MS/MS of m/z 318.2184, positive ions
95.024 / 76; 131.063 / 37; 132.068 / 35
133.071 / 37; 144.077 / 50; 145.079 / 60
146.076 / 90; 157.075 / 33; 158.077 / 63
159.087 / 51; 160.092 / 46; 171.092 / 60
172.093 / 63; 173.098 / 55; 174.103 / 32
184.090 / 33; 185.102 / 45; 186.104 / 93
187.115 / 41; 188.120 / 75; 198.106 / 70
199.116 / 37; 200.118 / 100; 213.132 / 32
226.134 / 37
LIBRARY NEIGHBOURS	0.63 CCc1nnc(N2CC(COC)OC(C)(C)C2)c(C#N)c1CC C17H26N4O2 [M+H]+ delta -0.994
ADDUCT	[M+H]+
NEUTRAL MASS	317.2103
FORMULA	C18H27N3O2
PRECURSOR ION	C18H28N3O2+
FRAGMENTS	226.134 C14H16N3+; 200.118 C12H14N3+; 188.120 C11H14N3+; 186.104 C11H12N3+; 174.103 C10H12N3+; 171.092 C11H11N2+; 157.075 C10H9N2+
RDBE	7
SMILES	COC(C)C(=O)Nc1c(N2CCCC2)cccc1N1CCCC1
NAME	N-[2,6-bis(pyrrolidin-1-yl)phenyl]-2-methoxypropanamide
INSTRUMENT	Bruker timsTOF Pro 2
COLLISION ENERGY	60 eV
CCS	174.5
